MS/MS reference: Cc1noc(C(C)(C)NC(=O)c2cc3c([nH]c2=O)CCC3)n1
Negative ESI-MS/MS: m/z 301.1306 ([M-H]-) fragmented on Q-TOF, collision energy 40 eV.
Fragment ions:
mz,height
106.0666,2
132.0446,12
134.0620,90
176.0710,22
177.0653,4
217.0991,100
